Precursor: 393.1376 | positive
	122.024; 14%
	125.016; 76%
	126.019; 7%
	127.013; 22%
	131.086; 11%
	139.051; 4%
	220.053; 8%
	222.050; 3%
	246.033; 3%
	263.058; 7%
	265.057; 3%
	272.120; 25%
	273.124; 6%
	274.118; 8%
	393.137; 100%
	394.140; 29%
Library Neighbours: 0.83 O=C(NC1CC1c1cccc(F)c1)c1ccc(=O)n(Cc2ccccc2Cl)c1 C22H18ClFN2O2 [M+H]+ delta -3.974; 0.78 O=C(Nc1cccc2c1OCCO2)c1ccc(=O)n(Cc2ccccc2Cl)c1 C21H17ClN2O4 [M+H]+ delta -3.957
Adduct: [M+H]+
Formula: C23H21ClN2O2
Diagnostic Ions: 125.016 = chlorobenzyl
Rdbe: 14
Name: 1-[(2-chlorophenyl)methyl]-6-oxo-N-[(1-phenylcyclopropyl)methyl]-1,6-dihydropyridine-3-carboxamide
Smiles: O=C(NCC1(c2ccccc2)CC1)c1ccc(=O)n(Cc2ccccc2Cl)c1
Instrument: Bruker timsTOF Pro 2
Collision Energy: 20 eV
Ccs: 195.4
